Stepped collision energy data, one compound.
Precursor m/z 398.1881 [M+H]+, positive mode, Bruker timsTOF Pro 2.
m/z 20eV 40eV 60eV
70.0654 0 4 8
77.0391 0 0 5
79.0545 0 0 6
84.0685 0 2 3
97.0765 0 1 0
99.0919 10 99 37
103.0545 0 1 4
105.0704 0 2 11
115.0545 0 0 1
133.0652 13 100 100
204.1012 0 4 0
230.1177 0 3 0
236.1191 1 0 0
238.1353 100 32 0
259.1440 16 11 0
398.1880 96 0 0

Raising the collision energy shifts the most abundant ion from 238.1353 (C12H17FN3O+) to 133.0652 (C9H9O+).
fragments: 259.1440 C15H19N2O2+; 238.1353 C12H17FN3O+; 133.0652 C9H9O+; 105.0704 C8H9+; 99.0919 C5H11N2+
formula: C22H24FN3O3
smiles: O=C(CN1CCN(C(=O)Cc2ccc3c(c2)CCO3)CC1)Nc1ccc(F)cc1
